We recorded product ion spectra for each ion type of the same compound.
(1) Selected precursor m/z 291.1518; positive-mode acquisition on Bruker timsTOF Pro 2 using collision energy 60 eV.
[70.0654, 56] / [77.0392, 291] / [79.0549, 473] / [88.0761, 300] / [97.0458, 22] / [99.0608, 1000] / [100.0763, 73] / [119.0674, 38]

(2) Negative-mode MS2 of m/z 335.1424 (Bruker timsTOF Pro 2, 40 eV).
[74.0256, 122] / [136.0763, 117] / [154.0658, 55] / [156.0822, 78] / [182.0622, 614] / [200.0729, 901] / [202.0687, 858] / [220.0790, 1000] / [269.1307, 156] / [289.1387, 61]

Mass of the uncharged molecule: 290.1445 from 291.1518 as [M+H]+; 290.1442 from 335.1424 as [M+HCOO]-.
1. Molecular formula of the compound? C13H20F2N2O3
2. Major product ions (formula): from the [M+HCOO]- precursor, 269.1307 C13H18FN2O3-; 220.0790 C9H12F2NO3-; 202.0687 C9H10F2NO2-; 182.0622 C9H9FNO2-; 136.0763 C8H10NO-
3. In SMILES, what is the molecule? C(=O)(CNC(=O)C1CCC(F)(F)CC1)N1CCOCC1
